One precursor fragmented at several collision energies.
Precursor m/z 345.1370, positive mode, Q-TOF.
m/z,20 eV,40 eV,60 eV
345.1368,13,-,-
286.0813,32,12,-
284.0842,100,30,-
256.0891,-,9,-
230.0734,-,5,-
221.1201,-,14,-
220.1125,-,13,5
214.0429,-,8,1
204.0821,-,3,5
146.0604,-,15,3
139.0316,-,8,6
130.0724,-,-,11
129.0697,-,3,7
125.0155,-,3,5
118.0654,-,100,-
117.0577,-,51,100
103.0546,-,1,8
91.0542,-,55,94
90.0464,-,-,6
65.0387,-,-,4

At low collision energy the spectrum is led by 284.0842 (C17H15ClNO+); at high energy, 117.0577 (C8H7N+) takes over.
Adduct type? [M+H]+. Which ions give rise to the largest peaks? 284.0842 C17H15ClNO+, 221.1201 C16H15N+, 220.1125 C16H14N+, 146.0604 C9H8NO+, 118.0654 C8H8N+, 117.0577 C8H7N+, 91.0542 C7H7+. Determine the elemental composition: C19H21ClN2O2. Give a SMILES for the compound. O=C(NCCO)c1cccc(NC2CC(c3ccccc3Cl)C2)c1.
